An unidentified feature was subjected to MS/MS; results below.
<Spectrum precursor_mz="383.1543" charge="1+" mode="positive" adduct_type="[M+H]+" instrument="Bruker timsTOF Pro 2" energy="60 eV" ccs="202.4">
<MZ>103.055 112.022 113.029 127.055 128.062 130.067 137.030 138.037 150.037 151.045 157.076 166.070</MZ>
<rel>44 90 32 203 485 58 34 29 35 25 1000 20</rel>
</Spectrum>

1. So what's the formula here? C20H22N4O2S
2. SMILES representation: Cc1nc(C2CCCOC2)sc1C(=O)NCc1ccc(-c2ccn[nH]2)cc1
